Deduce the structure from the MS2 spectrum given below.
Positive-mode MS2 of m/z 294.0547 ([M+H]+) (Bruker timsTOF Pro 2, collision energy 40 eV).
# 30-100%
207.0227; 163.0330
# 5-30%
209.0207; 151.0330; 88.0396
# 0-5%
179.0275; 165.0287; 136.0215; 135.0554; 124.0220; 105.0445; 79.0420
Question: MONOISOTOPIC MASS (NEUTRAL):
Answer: 293.0470
Question: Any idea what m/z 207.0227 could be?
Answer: C9H7N2O2S+
Question: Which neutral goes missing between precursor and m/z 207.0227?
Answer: C3H5NO2
Question: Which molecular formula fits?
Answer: C12H11N3O4S
Question: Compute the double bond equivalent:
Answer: 9
Question: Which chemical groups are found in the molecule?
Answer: ester, carbamate, pyridine, thiazole
Question: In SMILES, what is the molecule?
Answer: NC(=O)OCCOC(=O)c1cnc(-c2ccncc2)s1
